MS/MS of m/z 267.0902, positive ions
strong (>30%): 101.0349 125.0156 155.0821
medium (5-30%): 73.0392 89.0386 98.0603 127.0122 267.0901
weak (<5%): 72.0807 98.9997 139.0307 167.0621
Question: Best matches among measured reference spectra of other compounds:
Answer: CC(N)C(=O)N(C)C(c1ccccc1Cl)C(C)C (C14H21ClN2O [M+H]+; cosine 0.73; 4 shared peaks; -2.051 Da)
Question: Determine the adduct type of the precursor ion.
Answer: [M+H]+
Question: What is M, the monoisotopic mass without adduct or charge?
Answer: 266.0822
Question: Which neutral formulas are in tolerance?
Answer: C9H16FN2O4P (-0.9 ppm), C13H15ClN2O2 (+2.7 ppm), C19H10N2 (-5.5 ppm), C8H16Cl2N6 (+5.9 ppm), C6H12ClFN8O (+8.5 ppm); 27 CHNOPSFCl formulas within 10 ppm
Question: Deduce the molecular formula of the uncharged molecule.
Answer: C13H15ClN2O2
Question: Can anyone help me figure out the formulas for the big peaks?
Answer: 155.0821 C7H11N2O2+, 125.0156 C7H6Cl+, 101.0349 C3H5N2O2+, 98.0603 C5H8NO+, 73.0392 C2H5N2O+
Question: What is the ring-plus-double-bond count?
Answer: 7
Question: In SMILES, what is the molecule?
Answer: CC(C)(CN1C(=O)CNC1=O)c1cccc(Cl)c1
Question: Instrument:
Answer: Bruker timsTOF Pro 2
Question: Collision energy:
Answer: stepped 20/40/60 eV
Question: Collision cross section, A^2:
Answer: 156.5
